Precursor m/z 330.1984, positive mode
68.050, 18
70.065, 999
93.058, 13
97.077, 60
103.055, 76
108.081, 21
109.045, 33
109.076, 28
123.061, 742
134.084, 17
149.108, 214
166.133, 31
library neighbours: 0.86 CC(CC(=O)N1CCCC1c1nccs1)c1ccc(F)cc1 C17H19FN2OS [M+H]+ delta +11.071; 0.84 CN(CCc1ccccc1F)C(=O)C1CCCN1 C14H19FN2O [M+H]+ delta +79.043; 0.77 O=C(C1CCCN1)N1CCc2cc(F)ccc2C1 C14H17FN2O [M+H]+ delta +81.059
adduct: [M+H]+
candidate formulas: C19H24FN3O (+2.4 ppm), C18H29ClFNO (-3.2 ppm), C12H21F2N9 (+7.1 ppm); 25 CHNOPSFCl formulas within 10 ppm
formula: C19H24FN3O
fragments: 166.133 C9H16N3+; 149.108 C9H13N2+; 123.061 C8H8F+; 109.045 C7H6F+; 103.055 C8H7+; 97.077 C5H9N2+; 70.065 C4H8N+
smiles: C1(c2c(C)n[nH]c2C)CCCN1C(=O)CC(C)c1ccc(F)cc1
instrument: Bruker timsTOF Pro 2
collision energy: 40 eV
ccs: 173.3
